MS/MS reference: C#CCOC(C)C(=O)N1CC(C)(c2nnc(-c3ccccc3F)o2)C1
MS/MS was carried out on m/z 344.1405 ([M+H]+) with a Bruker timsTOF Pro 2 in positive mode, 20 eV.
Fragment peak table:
83.049[3%]; 140.070[3%]; 205.078[100%]; 234.104[40%]; 243.093[5%]; 260.120[9%]; 288.115[10%]; 344.141[44%]
Collision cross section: 182.1
